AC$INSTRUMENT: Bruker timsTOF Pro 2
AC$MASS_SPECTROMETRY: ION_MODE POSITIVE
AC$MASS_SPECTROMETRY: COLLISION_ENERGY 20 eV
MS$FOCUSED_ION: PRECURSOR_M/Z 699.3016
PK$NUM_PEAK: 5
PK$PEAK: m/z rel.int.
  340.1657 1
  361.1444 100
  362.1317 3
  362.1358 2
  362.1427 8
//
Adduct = [2M+Na]+
Formula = C16H20F2N4O2
